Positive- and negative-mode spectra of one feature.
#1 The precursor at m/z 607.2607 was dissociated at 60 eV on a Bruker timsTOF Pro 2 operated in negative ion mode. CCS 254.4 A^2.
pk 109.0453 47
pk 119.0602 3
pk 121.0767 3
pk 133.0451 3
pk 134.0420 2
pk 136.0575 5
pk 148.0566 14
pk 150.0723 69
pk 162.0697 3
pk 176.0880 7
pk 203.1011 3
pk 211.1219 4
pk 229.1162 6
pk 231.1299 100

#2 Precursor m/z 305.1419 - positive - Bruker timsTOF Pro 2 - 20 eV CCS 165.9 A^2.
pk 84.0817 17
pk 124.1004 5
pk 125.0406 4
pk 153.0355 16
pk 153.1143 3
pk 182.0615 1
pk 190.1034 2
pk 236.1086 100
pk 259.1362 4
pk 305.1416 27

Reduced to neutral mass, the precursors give 304.1340 from 607.2607 as [2M-H]-; 304.1346 from 305.1419 as [M+H]+.
formula	C15H17FN4O2
fragments	from the [2M-H]- precursor, 176.0880 C11H11FN-; 150.0723 C9H9FN-; 148.0566 C9H7FN-; 121.0767 C7H9N2-; 109.0453 C7H6F-
name	2-(4-fluorophenyl)-2-[3-(1H-1,2,3-triazol-1-yl)piperidin-1-yl]acetic acid
smiles	O=C(O)C(c1ccc(F)cc1)N1CCCC(n2ccnn2)C1
